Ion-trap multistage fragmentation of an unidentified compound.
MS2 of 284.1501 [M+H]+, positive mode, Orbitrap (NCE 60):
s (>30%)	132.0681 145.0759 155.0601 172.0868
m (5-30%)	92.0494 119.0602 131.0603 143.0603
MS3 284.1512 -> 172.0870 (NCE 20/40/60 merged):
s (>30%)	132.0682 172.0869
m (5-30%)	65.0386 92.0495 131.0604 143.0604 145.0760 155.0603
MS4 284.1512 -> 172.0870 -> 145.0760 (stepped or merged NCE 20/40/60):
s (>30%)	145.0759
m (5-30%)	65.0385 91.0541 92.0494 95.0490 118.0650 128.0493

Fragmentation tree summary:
C15H18N5O+ -(C5H8N2O)-> C10H10N3+ -(CHN)-> C9H9N2+
Q: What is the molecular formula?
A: C15H17N5O
Q: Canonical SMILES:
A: CC(C)c1noc(CNc2ccccc2-n2cccn2)n1
